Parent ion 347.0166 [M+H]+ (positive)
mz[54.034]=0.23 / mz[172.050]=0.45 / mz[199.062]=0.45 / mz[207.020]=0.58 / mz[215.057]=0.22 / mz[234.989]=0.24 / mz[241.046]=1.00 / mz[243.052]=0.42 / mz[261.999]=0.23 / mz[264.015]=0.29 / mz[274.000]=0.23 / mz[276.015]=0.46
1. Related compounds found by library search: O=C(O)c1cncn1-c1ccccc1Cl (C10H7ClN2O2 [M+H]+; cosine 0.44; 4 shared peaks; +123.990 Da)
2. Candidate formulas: C10H11ClF3N2O4P (-1.1 ppm), C13H15O5PS2 (-1.5 ppm), C12H6ClF3N4O3 (+3.7 ppm), C10H8ClF5N4S (+4.3 ppm); 71 CHNOPSFCl formulas within 5 ppm
3. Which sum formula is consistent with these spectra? C12H6ClF3N4O3
4. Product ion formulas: 243.052 C11H7N4O3+, 234.989 C8H3ClF3N2O+, 199.062 C10H7N4O+
5. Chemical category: Benzimidazoles
6. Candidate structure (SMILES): O=C(O)c1cnn(-c2nc3cc(OC(F)(F)F)c(Cl)cc3[nH]2)c1
7. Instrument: Orbitrap ID-X
8. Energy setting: NCE 60%
